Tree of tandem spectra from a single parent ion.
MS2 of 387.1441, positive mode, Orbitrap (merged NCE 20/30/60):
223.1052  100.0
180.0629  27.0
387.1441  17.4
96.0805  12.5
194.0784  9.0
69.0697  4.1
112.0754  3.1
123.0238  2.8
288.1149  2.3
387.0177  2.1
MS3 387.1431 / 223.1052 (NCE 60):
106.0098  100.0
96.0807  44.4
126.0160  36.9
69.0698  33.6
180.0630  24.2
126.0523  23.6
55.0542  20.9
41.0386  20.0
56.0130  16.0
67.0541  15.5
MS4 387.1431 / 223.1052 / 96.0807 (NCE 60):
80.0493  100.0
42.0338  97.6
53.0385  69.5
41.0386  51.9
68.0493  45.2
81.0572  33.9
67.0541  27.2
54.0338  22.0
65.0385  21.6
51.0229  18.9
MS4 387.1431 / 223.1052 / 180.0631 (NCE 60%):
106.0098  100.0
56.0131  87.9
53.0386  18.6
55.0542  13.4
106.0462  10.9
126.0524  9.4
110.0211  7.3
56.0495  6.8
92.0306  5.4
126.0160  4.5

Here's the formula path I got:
C17H19F4N4O2+, minus C8H5FN2O gives C9H14F3N2O+, minus C3H4F3NO gives C6H10N+
C17H19F4N4O2+, minus C8H5FN2O gives C9H14F3N2O+, minus C2H5N gives C7H9F3NO+
Adduct: [M+H]+
Formula: C17H18F4N4O2
Smiles: O=C(NCC(F)(F)F)C1CCN(Cc2noc(-c3ccc(F)cc3)n2)CC1
